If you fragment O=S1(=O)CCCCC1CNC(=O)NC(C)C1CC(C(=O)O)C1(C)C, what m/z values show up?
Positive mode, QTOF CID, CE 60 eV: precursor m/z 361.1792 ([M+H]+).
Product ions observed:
**>30%** 79.054, 81.070, 164.075
**5-30%** 67.055, 70.066, 77.039, 96.081, 109.102, 147.048
**<5%** 83.049, 98.097, 111.027, 166.072
Collision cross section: 182.3
